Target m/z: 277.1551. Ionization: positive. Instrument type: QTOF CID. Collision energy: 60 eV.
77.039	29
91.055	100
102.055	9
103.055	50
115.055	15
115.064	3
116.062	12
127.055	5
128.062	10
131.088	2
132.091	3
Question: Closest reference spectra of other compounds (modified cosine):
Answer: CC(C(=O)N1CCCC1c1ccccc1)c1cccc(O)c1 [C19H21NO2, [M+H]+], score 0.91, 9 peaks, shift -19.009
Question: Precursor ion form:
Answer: [M+H]+
Question: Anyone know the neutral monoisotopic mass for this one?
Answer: 276.1474
Question: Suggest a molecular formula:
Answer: C15H20N2O3
Question: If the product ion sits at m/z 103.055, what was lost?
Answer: C7H14N2O3
Question: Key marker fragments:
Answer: 77.039 = phenyl
Question: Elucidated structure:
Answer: COC(=O)N(C)CC(=O)NCC1(c2ccccc2)CC1
